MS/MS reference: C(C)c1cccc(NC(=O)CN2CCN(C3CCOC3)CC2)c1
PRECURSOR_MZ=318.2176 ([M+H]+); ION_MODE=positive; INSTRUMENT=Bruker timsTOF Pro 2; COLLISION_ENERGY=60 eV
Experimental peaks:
69.0336 <3> (C4H5O+), 70.0652 <32> (C4H8N+), 72.0809 <4> (C4H10N+), 82.0651 <9> (C5H8N+), 83.0618 <18> (C4H7N2+),
84.0443 <5> (C4H6NO+), 93.0575 <6> (C6H7N+), 94.0655 <6> (C6H8N+), 96.0809 <3> (C6H10N+), 97.0764 <31> (C5H9N2+),
98.0842 <100> (C5H10N2+), 106.0652 <3> (C7H8N+), 108.0814 <7> (C7H10N+), 111.0925 <3> (C6H11N2+), 113.1076 <10> (C6H13N2+),
124.0999 <3> (C7H12N2+), 126.0919 <9> (C7H12NO+), 141.1028 <8> (C7H13N2O+), 154.1103 <5> (C8H14N2O+), 169.1338 <4> (C9H17N2O+)
Ion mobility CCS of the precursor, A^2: 182.0
